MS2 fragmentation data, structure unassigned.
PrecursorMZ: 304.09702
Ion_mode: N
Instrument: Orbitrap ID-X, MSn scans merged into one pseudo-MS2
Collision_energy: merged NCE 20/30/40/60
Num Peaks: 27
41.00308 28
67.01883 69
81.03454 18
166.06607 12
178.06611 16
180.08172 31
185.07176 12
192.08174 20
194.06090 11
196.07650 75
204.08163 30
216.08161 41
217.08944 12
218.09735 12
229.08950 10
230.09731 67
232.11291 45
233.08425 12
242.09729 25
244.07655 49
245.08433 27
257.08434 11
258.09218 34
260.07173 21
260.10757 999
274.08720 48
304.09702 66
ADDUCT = [M-H]-
FORMULA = C19H15NO3
SMILES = O=C(O)c1c2c(nc3ccccc13)C(=Cc1ccco1)CCC2
